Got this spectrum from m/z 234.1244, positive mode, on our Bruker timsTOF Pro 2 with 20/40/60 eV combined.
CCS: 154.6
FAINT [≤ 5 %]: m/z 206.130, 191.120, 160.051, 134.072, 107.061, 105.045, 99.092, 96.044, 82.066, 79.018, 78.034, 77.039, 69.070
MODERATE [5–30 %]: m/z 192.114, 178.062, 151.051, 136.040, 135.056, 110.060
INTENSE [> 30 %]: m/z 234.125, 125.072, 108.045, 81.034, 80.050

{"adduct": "[M+H-CH3OH]+", "neutral_mass": "265.1426", "formula": "C13H19N3O3", "rdbe": "6", "name": "5-tert-butyl-N-{[5-(methoxymethyl)furan-2-yl]methyl}-1,3,4-oxadiazol-2-amine", "smiles": "COCc1ccc(CNc2nnc(C(C)(C)C)o2)o1"}
